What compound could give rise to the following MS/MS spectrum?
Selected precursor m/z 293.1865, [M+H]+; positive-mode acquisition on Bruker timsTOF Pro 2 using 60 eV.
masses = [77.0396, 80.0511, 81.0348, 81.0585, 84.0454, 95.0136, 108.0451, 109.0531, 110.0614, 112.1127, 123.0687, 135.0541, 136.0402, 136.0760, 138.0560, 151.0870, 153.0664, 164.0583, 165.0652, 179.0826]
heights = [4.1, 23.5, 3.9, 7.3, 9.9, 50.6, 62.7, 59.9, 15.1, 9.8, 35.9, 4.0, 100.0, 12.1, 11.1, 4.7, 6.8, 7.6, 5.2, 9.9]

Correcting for [M+H]+, the parent compound comes out at 293.1865 - 1.0073 = 292.1792 Da.
Searched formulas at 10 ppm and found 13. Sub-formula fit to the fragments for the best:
C9H24N8OS -0.5 ppm, 66%
C16H24N2O3 +1.8 ppm, 99%
C11H25ClN6O +4.7 ppm, 69%
Best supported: C16H24N2O3, mass error +1.8 ppm, RDBE 6.
Peak-by-peak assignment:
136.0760 C8H10NO+, loss of C8H15NO2
136.0402 C7H6NO2+, loss of C9H19NO
123.0687 C7H9NO+, loss of C9H16NO2
110.0614 C6H8NO+, loss of C10H17NO2
109.0531 C6H7NO+, loss of C10H18NO2
108.0451 C6H6NO+, loss of C10H19NO2
80.0511 C5H6N+, loss of C11H19NO3
Bond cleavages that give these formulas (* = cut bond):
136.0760 *C(=O)N1CCCC1(*)CCC
136.0402 *C(=O)c1ccc(=O)n(C)c1
110.0614 *c1ccc(=O)n(C)c1
109.0531 *c1ccc(=O)n(C)c1
We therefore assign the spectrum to COCC1(CCC)CCCN1C(=O)c1ccc(=O)n(C)c1, a compound of formula C16H24N2O3.
